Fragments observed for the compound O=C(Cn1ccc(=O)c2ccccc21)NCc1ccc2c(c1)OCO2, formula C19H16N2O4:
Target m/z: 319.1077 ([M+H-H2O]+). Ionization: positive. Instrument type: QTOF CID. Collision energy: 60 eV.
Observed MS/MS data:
m/z 160.040 = 3 [C9H6NO2+]; 158.061 = 26 [C10H8NO+]; 143.037 = 100 [C9H5NO+]; 131.050 = 2 [C9H7O+]; 115.042 = 34 [C8H5N+]; 114.034 = 2 [C8H4N+]; 104.050 = 3 [C7H6N+]; 103.054 = 2 [C8H7+]; 89.039 = 6 [C7H5+]; 77.039 = 2 [C6H5+]
CCS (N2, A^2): 170.5
